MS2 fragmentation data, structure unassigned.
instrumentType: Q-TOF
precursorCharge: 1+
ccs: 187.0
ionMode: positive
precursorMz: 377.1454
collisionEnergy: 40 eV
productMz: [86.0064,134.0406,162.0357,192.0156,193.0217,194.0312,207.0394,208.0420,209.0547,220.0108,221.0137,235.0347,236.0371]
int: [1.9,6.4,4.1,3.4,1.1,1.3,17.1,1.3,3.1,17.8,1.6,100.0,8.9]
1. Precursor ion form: [M+H]+
2. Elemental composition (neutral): C18H21FN4O2S
3. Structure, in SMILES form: CSc1ncc(C(=O)NC2CCN(C(C)=O)CC2)n1-c1ccc(F)cc1
